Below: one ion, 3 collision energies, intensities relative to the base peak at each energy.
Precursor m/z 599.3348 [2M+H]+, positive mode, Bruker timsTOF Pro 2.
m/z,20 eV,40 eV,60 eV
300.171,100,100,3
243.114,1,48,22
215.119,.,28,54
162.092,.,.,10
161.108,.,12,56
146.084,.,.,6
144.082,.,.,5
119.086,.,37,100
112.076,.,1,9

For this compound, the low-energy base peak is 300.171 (C17H22N3O2+) and the high-energy base peak is 119.086 (C9H11+).
What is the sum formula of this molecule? C17H21N3O2
Output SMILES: CCN1CC(c2nc(Cc3cc(C)ccc3C)no2)CC1=O
